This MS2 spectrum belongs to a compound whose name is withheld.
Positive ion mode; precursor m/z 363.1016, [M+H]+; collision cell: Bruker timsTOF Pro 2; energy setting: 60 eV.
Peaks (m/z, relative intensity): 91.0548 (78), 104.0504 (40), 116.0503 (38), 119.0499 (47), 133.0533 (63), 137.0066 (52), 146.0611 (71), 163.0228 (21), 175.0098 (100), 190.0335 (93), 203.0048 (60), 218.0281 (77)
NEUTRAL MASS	362.0936
FRAGMENTS	218.0281 C11H8NO2S+, 203.0048 C10H5NO2S+, 190.0335 C10H8NOS+, 175.0098 C9H5NOS+, 91.0548 C7H7+
FORMULA	C17H18N2O5S
RDBE	10
SMILES	COc1ccccc1-c1nc(C(=O)N2CCOC(CC(=O)O)C2)cs1
NAME	2-{4-[2-(2-methoxyphenyl)-1,3-thiazole-4-carbonyl]morpholin-2-yl}acetic acid
